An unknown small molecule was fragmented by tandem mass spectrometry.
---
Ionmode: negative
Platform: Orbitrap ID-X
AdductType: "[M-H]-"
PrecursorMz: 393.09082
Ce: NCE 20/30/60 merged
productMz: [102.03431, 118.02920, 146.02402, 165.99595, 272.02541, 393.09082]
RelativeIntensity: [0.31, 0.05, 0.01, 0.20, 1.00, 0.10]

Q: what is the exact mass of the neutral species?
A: 394.0987
Q: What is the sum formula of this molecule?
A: C21H18N2O4S
Q: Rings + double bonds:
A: 14
Q: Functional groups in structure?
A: phenol, methoxy, aniline nitrogen, sulfonamide, benzene ring
Q: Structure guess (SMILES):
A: COc1ccc(CN(C2=NS(=O)(=O)c3ccccc32)c2ccc(O)cc2)cc1
